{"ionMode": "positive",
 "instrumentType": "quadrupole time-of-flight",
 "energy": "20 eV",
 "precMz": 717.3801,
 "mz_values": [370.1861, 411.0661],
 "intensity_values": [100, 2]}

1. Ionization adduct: [2M+Na]+
2. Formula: C17H25N5O3
